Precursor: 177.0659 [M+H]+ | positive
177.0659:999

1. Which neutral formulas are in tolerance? C9H8N2O2 (+0.3 ppm)
2. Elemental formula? C9H8N2O2
3. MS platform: Orbitrap ID-X
4. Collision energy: 20% (normalized)
